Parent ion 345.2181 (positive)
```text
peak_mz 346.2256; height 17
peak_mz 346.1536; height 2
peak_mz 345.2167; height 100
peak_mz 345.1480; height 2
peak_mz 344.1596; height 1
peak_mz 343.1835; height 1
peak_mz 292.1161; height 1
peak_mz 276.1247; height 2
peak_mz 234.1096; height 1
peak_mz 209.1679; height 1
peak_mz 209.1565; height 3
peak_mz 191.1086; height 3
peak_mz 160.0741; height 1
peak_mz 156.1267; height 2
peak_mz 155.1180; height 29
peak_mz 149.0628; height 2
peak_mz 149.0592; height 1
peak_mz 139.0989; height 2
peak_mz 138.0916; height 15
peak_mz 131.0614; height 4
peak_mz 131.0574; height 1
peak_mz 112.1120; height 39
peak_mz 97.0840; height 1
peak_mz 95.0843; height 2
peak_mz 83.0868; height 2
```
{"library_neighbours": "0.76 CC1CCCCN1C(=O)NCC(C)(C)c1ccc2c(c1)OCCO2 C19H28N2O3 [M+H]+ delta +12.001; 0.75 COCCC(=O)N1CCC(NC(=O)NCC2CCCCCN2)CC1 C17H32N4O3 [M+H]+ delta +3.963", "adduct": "[M+H-CH3OH]+", "candidate_formulas": "C21H32N2O4 (+2.2 ppm), C19H34F2N2OS (+2.8 ppm), C22H33FN2S (+5.8 ppm), C24H34ClF (+9.9 ppm); 33 CHNOPSFCl formulas within 10 ppm", "formula": "C21H32N2O4", "fragments": "191.1086 C12H15O2+, 155.1180 C8H15N2O+, 138.0916 C8H12NO+, 112.1120 C7H14N+", "smiles": "O1CCOc2cc(C(C)(C)CNC(=O)N3CCCC(C)(OC)CC3)ccc21", "instrument": "Bruker timsTOF Pro 2", "collision_energy": "20 eV", "ccs": "178.3"}
